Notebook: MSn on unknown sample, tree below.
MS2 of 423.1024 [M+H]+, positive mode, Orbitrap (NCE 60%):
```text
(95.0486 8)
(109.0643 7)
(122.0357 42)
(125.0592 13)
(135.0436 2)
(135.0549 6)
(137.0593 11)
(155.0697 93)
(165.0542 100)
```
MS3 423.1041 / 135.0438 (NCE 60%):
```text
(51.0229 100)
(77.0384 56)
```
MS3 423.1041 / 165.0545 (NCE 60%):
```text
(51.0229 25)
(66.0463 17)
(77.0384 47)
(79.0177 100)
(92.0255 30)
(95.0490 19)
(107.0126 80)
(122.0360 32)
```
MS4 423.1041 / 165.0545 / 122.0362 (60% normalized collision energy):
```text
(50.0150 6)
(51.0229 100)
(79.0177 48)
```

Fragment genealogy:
C19H23N2O5S2+, minus C11H16N2O3S2 gives C8H7O2+
C19H23N2O5S2+, minus C10H14N2O2S2 gives C9H9O3+, minus C2H3O gives C7H6O2+
Q: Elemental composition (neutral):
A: C19H22N2O5S2
Q: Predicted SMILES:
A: C12CC(CC1NS(=O)(=O)c1cccs1)N(C(=O)c1cc(OC)cc(OC)c1)C2
